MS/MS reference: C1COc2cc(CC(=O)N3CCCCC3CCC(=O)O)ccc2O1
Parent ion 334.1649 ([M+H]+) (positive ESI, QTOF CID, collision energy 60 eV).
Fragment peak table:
149.061 : 100% | 140.108 : 87% | 123.045 : 40% | 77.040 : 17% | 105.034 : 15% | 121.065 : 14% | 131.050 : 7% | 138.092 : 7% | 91.055 : 6% | 93.071 : 6% | 84.046 : 5% | 122.097 : 5%
